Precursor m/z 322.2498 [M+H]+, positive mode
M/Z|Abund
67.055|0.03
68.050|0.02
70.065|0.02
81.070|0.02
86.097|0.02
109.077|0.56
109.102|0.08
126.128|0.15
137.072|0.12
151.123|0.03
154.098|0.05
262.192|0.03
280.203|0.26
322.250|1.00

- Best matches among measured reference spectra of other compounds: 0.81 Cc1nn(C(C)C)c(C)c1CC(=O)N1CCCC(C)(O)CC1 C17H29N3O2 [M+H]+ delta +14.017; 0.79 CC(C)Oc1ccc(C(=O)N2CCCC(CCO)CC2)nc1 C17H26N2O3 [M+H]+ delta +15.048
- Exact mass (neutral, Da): 321.2416
- Neutral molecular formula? C18H31N3O2
- Formula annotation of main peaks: 280.203 C15H26N3O2+, 137.072 C7H9N2O+, 126.128 C8H16N+, 109.102 C8H13+, 109.077 C6H9N2+
- Structure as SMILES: Cc1nn(C(C)C)c(C)c1CC(=O)NC1CC(C)(C)OC1(C)C
- Instrument: Bruker timsTOF Pro 2
- CE: stepped 20/40/60 eV
- Collision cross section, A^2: 190.7
